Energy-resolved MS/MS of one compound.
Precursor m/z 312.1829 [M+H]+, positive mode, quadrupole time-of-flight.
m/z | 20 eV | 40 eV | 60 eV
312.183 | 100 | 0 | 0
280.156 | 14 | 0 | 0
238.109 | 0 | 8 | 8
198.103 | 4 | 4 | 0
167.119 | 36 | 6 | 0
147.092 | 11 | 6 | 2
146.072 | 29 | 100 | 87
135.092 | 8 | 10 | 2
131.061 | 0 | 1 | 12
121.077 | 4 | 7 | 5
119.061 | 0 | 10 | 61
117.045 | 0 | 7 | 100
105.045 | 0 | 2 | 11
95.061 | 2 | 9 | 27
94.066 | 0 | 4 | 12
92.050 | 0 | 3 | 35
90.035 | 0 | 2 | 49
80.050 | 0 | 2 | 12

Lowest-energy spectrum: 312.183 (C17H22N5O+) on top. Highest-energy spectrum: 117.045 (C7H5N2+) on top.
Question: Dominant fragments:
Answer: 280.156 C16H18N5+; 167.119 C9H15N2O+; 147.092 C9H11N2+; 146.072 C8H8N3+; 131.061 C8H7N2+; 119.061 C7H7N2+; 117.045 C7H5N2+; 105.045 C6H5N2+
Question: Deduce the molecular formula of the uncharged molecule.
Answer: C17H21N5O
Question: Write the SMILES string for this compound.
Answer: COCC1CN(c2nccc(C)c2C#N)CC1c1cnn(C)c1
Question: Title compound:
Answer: 2-[(3S,4R)-3-(methoxymethyl)-4-(1-methyl-1H-pyrazol-4-yl)pyrrolidin-1-yl]-4-methylpyridine-3-carbonitrile
